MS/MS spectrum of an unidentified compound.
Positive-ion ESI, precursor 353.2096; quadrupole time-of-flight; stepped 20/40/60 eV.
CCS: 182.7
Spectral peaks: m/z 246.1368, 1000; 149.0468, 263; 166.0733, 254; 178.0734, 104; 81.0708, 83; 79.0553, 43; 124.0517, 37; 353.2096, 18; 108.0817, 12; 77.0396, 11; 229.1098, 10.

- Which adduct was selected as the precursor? [M+H]+
- Mass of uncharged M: 352.2012
- Any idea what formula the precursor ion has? C19H25N6O+
- Propose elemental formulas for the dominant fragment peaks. 246.1368 C12H16N5O+; 178.0734 C7H8N5O+; 166.0733 C6H8N5O+; 149.0468 C6H5N4O+; 81.0708 C6H9+; 79.0553 C6H7+
- Give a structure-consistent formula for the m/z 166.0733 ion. C6H8N5O+
- Neutral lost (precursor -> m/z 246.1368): C7H9N
- Which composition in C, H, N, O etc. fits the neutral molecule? C19H24N6O
- Calculate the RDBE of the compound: 11
- Functional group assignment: aniline nitrogen; benzene ring; pyrazole; pyrimidine
- Can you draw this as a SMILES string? Cc1ccccc1NC1(CNc2nc3c(cnn3C)c(=O)[nH]2)CCCC1
